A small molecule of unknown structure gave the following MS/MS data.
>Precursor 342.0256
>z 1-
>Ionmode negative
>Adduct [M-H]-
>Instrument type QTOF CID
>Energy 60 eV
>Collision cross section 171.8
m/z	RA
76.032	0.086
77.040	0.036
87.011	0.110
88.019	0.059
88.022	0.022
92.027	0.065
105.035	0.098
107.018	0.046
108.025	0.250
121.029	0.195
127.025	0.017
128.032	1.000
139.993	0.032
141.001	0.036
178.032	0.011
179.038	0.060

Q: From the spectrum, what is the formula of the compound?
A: C14H11F2NO5S
Q: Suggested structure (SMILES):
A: COc1ccc(S(=O)(=O)Nc2cc(F)ccc2F)cc1C(=O)O
